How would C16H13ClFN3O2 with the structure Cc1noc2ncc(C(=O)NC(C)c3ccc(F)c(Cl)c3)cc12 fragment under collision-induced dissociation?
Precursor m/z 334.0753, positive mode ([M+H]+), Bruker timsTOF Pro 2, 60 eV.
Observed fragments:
over 30%: [78.034, 105.045, 106.029, 101.038, 133.040, 121.042, 82.029]
5 to 30%: [102.046]
CCS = 184.5
